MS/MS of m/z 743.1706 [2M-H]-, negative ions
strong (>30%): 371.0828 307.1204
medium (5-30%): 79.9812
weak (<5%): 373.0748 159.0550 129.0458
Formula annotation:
C17H16N4O4S
Canonical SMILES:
NS(=O)(=O)Cc1ccc(NC(=O)Cn2ncc(=O)c3ccccc32)cc1
Instrument:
Bruker timsTOF Pro 2
Which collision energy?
40 eV
CCS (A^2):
257.5
